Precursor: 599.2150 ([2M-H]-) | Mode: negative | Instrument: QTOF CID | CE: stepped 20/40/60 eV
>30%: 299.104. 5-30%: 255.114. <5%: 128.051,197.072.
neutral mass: 300.1110
formula: C16H16N2O4
fragments: 299.104 C16H15N2O4-; 255.114 C15H15N2O2-
smiles: O=C(O)CC1COCCN1C(=O)c1ccc2ncccc2c1
